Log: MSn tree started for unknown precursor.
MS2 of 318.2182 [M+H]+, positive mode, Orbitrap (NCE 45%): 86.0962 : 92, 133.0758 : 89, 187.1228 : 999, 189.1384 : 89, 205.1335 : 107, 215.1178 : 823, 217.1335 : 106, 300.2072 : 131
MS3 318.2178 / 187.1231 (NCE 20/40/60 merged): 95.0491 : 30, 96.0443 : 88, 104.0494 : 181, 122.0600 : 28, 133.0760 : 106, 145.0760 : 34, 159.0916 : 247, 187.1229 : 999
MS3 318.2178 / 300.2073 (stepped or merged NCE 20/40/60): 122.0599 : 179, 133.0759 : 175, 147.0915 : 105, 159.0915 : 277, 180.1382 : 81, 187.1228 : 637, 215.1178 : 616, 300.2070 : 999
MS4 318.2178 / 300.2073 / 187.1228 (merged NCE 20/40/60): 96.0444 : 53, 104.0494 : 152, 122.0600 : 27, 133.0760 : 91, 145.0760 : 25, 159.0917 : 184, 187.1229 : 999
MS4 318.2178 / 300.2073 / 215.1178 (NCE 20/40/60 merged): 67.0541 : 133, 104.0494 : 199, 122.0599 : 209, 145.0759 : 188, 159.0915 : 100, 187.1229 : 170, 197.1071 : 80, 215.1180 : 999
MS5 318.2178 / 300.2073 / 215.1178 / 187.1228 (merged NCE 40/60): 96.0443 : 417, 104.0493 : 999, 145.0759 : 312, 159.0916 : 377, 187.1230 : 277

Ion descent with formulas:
C18H28N3O2+, minus C6H13NO2 gives C12H15N2+
C18H28N3O2+, minus H2O gives C18H26N3O+, minus C6H11NO gives C12H15N2+
C18H28N3O2+, minus H2O gives C18H26N3O+, minus C5H11N gives C13H15N2O+, minus CO gives C12H15N2+
FORMULA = C18H27N3O2
SMILES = CC(O)c1cccc(N2CCC(C(=O)N3CCCCC3)CC2)n1
